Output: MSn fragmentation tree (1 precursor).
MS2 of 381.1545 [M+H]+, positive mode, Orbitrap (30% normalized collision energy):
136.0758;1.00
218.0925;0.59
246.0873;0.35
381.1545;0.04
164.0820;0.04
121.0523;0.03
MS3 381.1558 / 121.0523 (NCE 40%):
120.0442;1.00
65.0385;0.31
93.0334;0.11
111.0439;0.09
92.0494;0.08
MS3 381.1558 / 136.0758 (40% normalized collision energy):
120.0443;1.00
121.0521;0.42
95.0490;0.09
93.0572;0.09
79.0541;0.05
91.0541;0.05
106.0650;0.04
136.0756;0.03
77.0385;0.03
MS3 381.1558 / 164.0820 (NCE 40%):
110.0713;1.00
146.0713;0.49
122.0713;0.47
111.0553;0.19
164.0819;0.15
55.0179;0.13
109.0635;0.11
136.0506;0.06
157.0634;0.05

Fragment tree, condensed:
C20H21N4O4+, minus C13H14N3O3 gives C7H7NO+
C20H21N4O4+, minus C12H11N3O3 gives C8H10NO+
C20H21N4O4+, minus C12H11NO3 gives C8H10N3O+
{"formula": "C20H20N4O4", "smiles": "COc1ccccc1N1CC(C(=O)N2CCC(=O)Nc3ccncc32)CC1=O"}
